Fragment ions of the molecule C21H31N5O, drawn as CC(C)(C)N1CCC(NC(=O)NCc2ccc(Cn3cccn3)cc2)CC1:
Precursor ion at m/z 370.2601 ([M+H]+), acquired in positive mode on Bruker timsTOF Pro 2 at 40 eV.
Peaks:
strong (>30%): 84.081 [C5H10N+] 101.108 [C5H13N2+] 120.081 [C8H10N+] 127.087 [C6H11N2O+]
medium (5-30%): 146.060 [C9H8NO+] 163.088 [C9H11N2O+] 171.092 [C11H11N2+] 246.161 [C14H20N3O+]
